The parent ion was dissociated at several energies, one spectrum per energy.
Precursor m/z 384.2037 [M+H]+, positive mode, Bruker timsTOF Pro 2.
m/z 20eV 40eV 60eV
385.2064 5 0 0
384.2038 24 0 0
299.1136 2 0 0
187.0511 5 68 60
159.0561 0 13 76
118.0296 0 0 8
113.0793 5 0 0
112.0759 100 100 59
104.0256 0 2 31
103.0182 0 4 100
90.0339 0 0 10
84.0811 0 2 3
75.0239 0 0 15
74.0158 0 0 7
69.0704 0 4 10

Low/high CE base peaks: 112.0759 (C6H10NO+) / 103.0182 (C7H3O+).
- Give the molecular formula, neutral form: C20H25N5O3
- Putative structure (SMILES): Cc1noc(-c2ccc(C(=O)N3CCN(C(=O)N4CCCCC4)CC3)cc2)n1
